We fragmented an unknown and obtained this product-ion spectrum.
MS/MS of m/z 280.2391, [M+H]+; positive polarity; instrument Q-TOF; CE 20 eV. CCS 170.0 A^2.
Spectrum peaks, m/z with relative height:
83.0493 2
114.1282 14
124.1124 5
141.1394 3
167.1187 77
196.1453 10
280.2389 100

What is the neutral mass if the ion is [M+H]+? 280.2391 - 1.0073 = 279.2318 Da.
Neutral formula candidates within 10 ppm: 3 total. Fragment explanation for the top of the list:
C13H30FN3O2 -1.4 ppm, 13%
C16H29N3O +2.7 ppm, 100%
C9H26FN9 +8.2 ppm, 15%
m/z 167.1187 fits C9H15N2O+ from C16H29N3O but has no sub-formula in C9H26FN9.
Fragment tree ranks C16H29N3O first (+2.7 ppm, RDBE 4).
Taking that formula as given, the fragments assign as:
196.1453 C10H18N3O+, loss of C6H12
167.1187 C9H15N2O+, loss of C7H15N
124.1124 C8H14N+, loss of C8H16N2O
114.1282 C7H16N+, loss of C9H14N2O
Substructures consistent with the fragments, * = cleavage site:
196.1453 *CN(*)C(=O)NC1CCN(C2CC2)CC1
167.1187 *C(=O)NC1CCN(C2CC2)CC1
124.1124 *C1CCN(C2CC2)CC1
114.1282 *N1CC(C)(C)C1(C)C
Solution: N-(1-cyclopropylpiperidin-4-yl)-2,2,3,3-tetramethylazetidine-1-carboxamide (C16H29N3O), SMILES CC1(C)CN(C(=O)NC2CCN(C3CC3)CC2)C1(C)C.
